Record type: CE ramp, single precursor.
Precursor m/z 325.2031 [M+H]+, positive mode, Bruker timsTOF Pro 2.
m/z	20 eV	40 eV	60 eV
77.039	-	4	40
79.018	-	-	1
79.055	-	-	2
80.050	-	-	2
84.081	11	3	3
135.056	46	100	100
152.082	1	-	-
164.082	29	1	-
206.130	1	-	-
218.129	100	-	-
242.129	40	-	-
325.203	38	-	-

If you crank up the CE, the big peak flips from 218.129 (C12H16N3O+) to 135.056 (C7H7N2O+).
Formula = C19H24N4O
Smiles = Cc1ccccc1NC1CCN(C(=O)c2cc(C3CC3)[nH]n2)CC1
Name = 1-(5-cyclopropyl-1H-pyrazole-3-carbonyl)-N-(2-methylphenyl)piperidin-4-amine
